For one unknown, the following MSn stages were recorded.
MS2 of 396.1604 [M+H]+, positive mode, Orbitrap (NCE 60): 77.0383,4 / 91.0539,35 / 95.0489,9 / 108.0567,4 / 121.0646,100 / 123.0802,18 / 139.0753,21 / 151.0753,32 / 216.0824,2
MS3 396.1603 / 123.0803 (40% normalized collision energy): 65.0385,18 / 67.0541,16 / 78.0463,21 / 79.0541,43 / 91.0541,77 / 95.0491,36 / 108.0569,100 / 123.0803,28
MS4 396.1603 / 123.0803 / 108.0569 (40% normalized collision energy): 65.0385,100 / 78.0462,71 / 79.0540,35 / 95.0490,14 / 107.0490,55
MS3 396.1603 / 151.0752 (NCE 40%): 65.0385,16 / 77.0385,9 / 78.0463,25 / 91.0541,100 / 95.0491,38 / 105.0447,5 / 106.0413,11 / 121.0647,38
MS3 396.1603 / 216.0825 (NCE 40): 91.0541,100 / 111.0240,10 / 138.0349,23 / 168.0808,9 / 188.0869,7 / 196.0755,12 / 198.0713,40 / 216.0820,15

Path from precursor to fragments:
C23H23FNO4+, minus C15H12FNO3 gives C8H11O+, minus CH3 gives C7H8O+
C23H23FNO4+, minus C14H12FNO2 gives C9H11O2+
C23H23FNO4+, minus C10H12O3 gives C13H11FNO+
{"formula": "C23H22FNO4", "class": "Benzene and substituted derivatives / Diphenylethers", "smiles": "COc1ccc(OC)c(CN(C(C)=O)c2cc(F)ccc2Oc2ccccc2)c1"}
